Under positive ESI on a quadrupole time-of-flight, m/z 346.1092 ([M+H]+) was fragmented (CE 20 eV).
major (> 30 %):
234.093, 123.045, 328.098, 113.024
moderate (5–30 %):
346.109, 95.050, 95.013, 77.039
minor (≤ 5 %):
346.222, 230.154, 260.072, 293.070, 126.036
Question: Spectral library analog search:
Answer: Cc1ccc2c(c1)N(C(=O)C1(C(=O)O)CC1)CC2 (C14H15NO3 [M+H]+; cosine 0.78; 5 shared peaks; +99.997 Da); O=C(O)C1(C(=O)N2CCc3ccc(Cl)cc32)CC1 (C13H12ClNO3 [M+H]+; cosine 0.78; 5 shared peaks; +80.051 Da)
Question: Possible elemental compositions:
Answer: C18H16FNO5 (+1.9 ppm), C16H13F2N5O2 (-5.2 ppm), C13H19N3O6S (+7.1 ppm), C11H21F2N3O3S2 (+7.8 ppm), C12H21ClFNO7 (+8.3 ppm); 78 CHNOPSFCl formulas within 10 ppm
Question: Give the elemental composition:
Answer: C18H16FNO5
Question: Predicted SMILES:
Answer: c1(OC)ccccc1Oc1ccc(NC(=O)C2(C(=O)O)CC2)cc1F
Question: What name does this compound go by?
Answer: 1-{[3-fluoro-4-(2-methoxyphenoxy)phenyl]carbamoyl}cyclopropane-1-carboxylic acid
